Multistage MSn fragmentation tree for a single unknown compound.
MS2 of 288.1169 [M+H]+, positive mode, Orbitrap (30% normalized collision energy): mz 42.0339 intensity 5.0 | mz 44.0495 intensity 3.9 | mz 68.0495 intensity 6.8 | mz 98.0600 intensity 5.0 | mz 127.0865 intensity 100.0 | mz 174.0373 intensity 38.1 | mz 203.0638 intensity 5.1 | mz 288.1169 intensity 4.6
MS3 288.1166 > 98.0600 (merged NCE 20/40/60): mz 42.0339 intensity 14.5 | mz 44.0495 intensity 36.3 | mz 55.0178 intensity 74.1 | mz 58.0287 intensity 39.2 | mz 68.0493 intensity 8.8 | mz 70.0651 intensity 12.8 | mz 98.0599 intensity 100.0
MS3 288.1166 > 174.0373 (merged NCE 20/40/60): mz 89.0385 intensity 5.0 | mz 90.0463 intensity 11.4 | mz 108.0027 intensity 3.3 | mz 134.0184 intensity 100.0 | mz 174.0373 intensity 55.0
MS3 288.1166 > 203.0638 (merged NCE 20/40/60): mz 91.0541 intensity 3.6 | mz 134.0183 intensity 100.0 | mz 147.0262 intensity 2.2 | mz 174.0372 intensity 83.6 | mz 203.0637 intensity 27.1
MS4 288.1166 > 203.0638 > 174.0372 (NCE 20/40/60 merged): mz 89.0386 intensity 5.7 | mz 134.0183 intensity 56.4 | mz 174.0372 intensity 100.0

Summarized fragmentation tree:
C15H18N3OS+ -(C10H10N2S)-> C5H8NO+
C15H18N3OS+ -(C5H10N2O)-> C10H8NS+
C15H18N3OS+ -(C4H7NO)-> C11H11N2S+ -(CH3N)-> C10H8NS+
FORMULA	C15H17N3OS
SMILES	c1sc(CN2CC(C(=O)NC)C2)nc1-c1ccccc1
